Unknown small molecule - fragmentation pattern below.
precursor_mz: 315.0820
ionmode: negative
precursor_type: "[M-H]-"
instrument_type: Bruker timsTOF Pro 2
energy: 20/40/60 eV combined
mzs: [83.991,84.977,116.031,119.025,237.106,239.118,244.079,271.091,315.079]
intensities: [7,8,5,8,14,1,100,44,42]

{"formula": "C16H16N2O3S", "groups": "carboxylic acid, amide, benzene ring, piperidine, thiazole", "smiles": "O=C(O)c1ccccc1C1CCN(C(=O)c2cscn2)CC1", "name": "2-[1-(1,3-thiazole-4-carbonyl)piperidin-4-yl]benzoic acid"}
